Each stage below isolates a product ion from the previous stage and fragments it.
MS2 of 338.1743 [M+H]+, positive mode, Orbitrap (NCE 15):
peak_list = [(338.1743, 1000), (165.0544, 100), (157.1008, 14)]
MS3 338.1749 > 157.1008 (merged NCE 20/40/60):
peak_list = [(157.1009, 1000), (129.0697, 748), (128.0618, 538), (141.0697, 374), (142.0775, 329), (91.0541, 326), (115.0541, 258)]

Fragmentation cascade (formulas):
C21H24NO3+ -(C9H11NO3)-> C12H13+
- Which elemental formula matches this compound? C21H23NO3
- Suggested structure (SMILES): COc1cc(OC)cc(C(=O)N2CC3(CC(c4ccccc4)C3)C2)c1
